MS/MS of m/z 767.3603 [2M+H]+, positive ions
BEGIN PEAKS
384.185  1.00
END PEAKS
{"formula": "C20H22FN5O2", "instrument": "Bruker timsTOF Pro 2", "collision_energy": "20 eV", "ccs": "265.3"}
